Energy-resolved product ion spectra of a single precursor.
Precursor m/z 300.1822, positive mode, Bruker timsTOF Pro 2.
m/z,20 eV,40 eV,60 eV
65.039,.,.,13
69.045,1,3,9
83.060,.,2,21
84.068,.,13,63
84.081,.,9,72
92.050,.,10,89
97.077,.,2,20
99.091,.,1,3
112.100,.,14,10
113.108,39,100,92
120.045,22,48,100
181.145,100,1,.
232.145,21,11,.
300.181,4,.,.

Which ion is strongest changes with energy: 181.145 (C9H17N4+) at the low end, 120.045 (C7H6NO+) at the high end.
- PRECURSOR_TYPE: [M+H]+
- Write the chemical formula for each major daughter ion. 232.145 C13H18N3O+; 181.145 C9H17N4+; 120.045 C7H6NO+; 113.108 C6H13N2+; 112.100 C6H12N2+; 97.077 C5H9N2+; 92.050 C6H6N+; 84.081 C5H10N+
- What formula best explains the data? C16H21N5O
- Top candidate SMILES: CCN1CCN(C(=O)Cc2ccncc2)CC1c1ncc[nH]1
- Best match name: 1-[4-ethyl-3-(1H-imidazol-2-yl)piperazin-1-yl]-2-(pyridin-4-yl)ethan-1-one
